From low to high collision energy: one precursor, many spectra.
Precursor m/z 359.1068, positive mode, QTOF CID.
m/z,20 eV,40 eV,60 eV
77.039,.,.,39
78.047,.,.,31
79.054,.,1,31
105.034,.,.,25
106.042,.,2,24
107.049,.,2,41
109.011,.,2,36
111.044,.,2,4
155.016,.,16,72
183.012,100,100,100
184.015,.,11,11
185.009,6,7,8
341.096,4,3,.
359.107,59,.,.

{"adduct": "[M+H]+", "fragments": "183.012 C8H7O3S+; 155.016 C7H7O2S+; 109.011 C6H5S+; 107.049 C7H7O+; 106.042 C7H6O+; 105.034 C7H5O+; 79.054 C6H7+; 78.047 C6H6+", "formula": "C18H18N2O4S", "smiles": "CS(=O)(=O)c1cccc(C(=O)Nc2cccc(OCCCC#N)c2)c1"}
